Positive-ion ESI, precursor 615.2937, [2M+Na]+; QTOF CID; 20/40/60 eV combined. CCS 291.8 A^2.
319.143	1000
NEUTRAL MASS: 296.1525
FORMULA: C18H20N2O2
PRECURSOR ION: C36H40N4NaO4+
